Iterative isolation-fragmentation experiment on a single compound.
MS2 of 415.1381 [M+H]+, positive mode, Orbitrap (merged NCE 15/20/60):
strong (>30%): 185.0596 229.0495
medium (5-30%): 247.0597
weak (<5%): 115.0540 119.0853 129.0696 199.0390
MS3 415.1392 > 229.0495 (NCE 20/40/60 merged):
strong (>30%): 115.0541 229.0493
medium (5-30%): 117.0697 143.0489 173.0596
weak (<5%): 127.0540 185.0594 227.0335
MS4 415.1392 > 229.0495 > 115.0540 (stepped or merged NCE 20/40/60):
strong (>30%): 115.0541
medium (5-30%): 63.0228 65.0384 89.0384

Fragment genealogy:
C22H23O8+ -(C9H14O4)-> C13H9O4+ -(C4H2O4)-> C9H7+
{"formula": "C22H22O8", "class": "Podophyllotoxins", "smiles": "COc1cc(C2c3cc4c(cc3C(O)C3COC(=O)C23)OCO4)cc(OC)c1OC", "name": "(-)-epipodophyllotoxin"}
